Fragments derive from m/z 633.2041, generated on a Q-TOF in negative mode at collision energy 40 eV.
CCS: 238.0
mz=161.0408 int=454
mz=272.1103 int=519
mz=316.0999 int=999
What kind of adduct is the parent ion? [2M-H]-
Molecular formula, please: C17H16FNO4
Major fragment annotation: 161.0408 C10H6FO-
Q: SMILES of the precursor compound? c1(-c2ccc(F)cc2)ccoc1C(=O)N1CCCC(C(=O)O)C1
